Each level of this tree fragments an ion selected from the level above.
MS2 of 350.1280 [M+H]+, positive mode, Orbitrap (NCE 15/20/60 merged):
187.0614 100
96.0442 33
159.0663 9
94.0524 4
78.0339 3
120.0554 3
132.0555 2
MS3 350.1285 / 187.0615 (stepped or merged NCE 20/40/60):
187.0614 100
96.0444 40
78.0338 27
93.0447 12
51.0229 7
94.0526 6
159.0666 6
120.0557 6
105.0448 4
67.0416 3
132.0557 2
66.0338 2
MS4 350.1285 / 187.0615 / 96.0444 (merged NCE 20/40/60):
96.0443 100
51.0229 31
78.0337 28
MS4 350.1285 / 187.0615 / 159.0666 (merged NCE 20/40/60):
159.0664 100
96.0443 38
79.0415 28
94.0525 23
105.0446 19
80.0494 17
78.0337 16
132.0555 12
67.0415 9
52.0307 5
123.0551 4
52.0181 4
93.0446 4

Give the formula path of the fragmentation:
C15H20N5O3S+, minus C6H13NO2S gives C9H7N4O+, minus C4HN3 gives C5H6NO+
C15H20N5O3S+, minus C6H13NO2S gives C9H7N4O+, minus CO gives C8H7N4+
1. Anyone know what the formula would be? C15H19N5O3S
2. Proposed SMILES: CCN(C(=O)c1cnn(-c2ccccn2)c1N)C1CCS(=O)(=O)C1
